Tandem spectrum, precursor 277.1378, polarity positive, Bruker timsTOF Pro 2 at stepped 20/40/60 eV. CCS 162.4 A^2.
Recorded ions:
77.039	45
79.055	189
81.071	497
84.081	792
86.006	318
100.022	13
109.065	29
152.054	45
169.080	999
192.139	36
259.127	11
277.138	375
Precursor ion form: [M+H]+. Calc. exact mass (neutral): 276.1296. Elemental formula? C15H20N2OS. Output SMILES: O=C(C1CC=CCC1)N1CCCCC1c1nccs1.
